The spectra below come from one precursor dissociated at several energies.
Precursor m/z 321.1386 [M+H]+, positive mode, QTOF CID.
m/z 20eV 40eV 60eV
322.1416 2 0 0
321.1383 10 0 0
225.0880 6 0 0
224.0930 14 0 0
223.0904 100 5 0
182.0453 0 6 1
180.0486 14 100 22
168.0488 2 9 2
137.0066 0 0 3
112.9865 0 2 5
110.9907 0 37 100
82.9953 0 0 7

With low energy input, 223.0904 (C11H15N2OS+) is the prominent product ion; with high energy input, 110.9907 (C5H3OS+) is.
1. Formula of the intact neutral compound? C15H20N4O2S
2. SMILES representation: n1nc(CN2CCCN(C(=O)c3ccsc3)CC2)oc1CC
3. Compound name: 1-[(5-ethyl-1,3,4-oxadiazol-2-yl)methyl]-4-(thiophene-3-carbonyl)-1,4-diazepane
